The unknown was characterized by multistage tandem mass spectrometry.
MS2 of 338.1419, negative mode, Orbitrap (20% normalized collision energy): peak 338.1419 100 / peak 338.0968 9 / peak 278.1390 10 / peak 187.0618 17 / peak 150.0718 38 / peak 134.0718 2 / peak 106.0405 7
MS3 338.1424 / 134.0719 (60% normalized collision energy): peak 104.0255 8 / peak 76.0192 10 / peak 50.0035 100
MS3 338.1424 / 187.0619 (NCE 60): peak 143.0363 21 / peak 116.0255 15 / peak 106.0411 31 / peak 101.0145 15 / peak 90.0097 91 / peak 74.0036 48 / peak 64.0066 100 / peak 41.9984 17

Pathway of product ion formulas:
C18H17FN5O-, minus C9H10FN gives C9H7N4O-
ADDUCT	[M-H]-
FORMULA	C18H18FN5O
SMILES	Cn1cc(-c2nn(C)cc2C(=O)Nc2ccc(F)c(C3CC3)c2)cn1
